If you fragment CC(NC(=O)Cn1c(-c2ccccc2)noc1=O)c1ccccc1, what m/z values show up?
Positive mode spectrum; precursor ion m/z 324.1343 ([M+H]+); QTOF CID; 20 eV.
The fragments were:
S (>30%): [105.070 [C8H9+]; 148.088]
M (5-30%): [220.073 [C10H10N3O3+]]
W (<5%): [176.082 [C9H10N3O+]; 300.139; 131.060 [C8H7N2+]]
CCS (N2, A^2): 182.0
